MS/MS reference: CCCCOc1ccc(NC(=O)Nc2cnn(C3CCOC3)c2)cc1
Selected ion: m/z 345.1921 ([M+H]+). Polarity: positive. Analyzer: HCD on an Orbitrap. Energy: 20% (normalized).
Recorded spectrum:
30-100%: 345.1920 [C18H25N4O3+]. 5-30%: 166.1225 [C10H16NO+]; 180.0764 [C8H10N3O2+]. 0-5%: 275.1508 [C14H19N4O2+].
